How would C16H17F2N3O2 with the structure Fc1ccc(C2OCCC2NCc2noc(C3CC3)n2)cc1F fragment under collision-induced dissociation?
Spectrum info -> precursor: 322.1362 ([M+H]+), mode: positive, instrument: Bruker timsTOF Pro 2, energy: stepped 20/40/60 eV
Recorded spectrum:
s [>30%]:
127.0365 [C7H5F2+]
m [5-30%]:
142.0472 [C7H6F2N+]	168.0627 [C9H8F2N+]	181.0980 [C9H13N2O2+]	183.0628 [C10H9F2O+]	212.0890 [C11H12F2NO+]	224.1003 [C11H12F2N3+]	254.1107 [C12H14F2N3O+]
